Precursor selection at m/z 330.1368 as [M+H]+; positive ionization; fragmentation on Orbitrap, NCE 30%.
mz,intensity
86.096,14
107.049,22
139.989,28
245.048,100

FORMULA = C18H20ClN3O
PRECURSOR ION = C18H21ClN3O+
FRAGMENTS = 245.048 C13H10ClN2O+; 139.989 C6H3ClNO+; 86.096 C5H12N+
NEUTRAL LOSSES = C5H11N (piperidine) to 245.048
SMILES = O=C(Nc1ccc(CN2CCCCC2)cc1)c1cccnc1Cl
NAME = 2-chloro-N-[4-(1-piperidinylmethyl)phenyl]nicotinamide
